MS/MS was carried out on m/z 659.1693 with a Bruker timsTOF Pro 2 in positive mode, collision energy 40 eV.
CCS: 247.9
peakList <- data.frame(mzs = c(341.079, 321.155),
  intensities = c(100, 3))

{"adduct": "[2M+Na]+", "formula": "C13H14N6O2S", "rdbe": "10"}
